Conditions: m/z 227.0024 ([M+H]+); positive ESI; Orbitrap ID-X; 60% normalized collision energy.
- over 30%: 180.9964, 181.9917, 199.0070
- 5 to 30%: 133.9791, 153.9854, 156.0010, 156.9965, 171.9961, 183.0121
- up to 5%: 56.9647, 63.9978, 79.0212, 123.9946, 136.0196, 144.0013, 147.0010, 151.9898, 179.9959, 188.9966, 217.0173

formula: C9H4ClFN2O2
smiles: O=C(O)c1ncc2cc(Cl)c(F)cc2n1
